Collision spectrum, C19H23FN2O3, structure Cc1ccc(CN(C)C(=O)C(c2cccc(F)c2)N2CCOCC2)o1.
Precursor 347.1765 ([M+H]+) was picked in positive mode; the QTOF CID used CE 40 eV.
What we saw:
0-5%:
150.0717 [C9H9FN+] 103.0547 109.0452 [C7H6F+]
5-30%:
189.0716 [C12H10FO+] 123.0608
30-100%:
194.0980 [C11H13FNO+] 95.0495 [C6H7O+]
